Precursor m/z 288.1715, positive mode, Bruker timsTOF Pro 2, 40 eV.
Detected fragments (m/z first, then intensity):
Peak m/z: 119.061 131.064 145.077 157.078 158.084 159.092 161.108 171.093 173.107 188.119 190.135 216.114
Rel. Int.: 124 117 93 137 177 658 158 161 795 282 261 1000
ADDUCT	[M+H]+
FORMULA	C16H21N3O2
SMILES	O=C(C(O)C1CC1)N1Cc2ncccc2N2CCCC2C1
